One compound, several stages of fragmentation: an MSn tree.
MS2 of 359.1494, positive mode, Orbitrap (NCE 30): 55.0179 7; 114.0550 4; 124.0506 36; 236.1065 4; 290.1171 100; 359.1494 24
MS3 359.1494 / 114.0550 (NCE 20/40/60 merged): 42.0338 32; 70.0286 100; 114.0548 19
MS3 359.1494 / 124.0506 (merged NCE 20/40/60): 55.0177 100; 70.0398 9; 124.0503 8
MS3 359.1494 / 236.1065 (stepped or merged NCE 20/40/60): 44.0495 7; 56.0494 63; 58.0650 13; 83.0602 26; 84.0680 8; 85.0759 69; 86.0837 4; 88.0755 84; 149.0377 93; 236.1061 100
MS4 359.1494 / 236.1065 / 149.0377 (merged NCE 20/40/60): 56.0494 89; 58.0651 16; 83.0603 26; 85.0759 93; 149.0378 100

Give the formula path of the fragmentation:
C13H23N6O4S+, minus C8H17N3O3S gives C5H6N3O+
C13H23N6O4S+, minus C5H5N3O gives C8H18N3O3S+, minus C4H9NO gives C4H9N2O2S+
1. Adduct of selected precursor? [M+H]+
2. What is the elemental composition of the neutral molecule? C13H22N6O4S
3. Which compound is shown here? 4-({4-[3-(1H-1,2,4-triazol-1-yl)propanoyl]-1-piperazinyl}sulfonyl)morpholine
4. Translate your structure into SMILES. O=C(CCn1cncn1)N1CCN(S(=O)(=O)N2CCOCC2)CC1
